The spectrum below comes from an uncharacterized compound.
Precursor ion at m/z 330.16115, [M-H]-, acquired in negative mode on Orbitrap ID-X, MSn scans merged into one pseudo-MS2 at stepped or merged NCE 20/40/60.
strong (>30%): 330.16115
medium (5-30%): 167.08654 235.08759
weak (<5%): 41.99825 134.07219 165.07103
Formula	C21H21N3O
Smiles	Cn1nc2c(c1NC(=O)c1ccc(Cc3ccccc3)cc1)CCC2
